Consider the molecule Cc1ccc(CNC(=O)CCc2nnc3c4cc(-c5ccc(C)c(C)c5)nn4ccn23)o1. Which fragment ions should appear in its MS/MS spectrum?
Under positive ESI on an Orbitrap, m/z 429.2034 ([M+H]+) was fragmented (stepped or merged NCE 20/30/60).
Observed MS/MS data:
# MAJOR (> 30 %)
335.1610; 276.1241; 95.0488
# MODERATE (5–30 %)
429.2029; 318.1346
# MINOR (≤ 5 %)
290.1397; 67.0538
